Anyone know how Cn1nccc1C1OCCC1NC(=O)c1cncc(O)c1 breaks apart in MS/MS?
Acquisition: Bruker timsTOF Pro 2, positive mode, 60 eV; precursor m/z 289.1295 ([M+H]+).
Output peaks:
peak 76.019 / 103 [C5H2N+], peak 81.046 / 25 [C4H5N2+], peak 83.061 / 155 [C4H7N2+], peak 94.029 / 1000 [C5H4NO+], peak 95.061 / 123 [C5H7N2+], peak 109.040 / 50 [C5H5N2O+], peak 122.024 / 117 [C6H4NO2+], peak 151.088 / 62 [C8H11N2O+]
